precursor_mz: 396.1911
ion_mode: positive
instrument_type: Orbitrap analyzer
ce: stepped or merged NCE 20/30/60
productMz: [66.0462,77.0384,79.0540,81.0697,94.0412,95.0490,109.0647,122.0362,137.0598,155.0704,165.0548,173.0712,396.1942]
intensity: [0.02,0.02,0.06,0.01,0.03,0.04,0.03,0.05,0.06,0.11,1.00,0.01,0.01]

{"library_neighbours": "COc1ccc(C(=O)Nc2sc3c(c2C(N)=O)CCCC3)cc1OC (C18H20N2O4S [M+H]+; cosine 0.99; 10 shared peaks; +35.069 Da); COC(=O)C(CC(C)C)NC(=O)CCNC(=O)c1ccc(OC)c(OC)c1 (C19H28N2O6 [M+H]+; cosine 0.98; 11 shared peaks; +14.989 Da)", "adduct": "[M+H]+", "candidate_formulas": "C17H34ClN3OS2 (+1.6 ppm), C22H25N3O4 (-1.7 ppm), C22H31ClFNS (-2.9 ppm), C11H26F4N7O2P (+4.2 ppm), C15H22F5N7 (-4.7 ppm); 40 CHNOPSFCl formulas within 5 ppm", "formula": "C22H25N3O4", "groups": "amide; lactam; methoxy; aniline nitrogen; benzene ring; piperazine", "name": "vesnarinone", "smiles": "COc1ccc(C(=O)N2CCN(c3ccc4c(c3)CCC(=O)N4)CC2)cc1OC"}
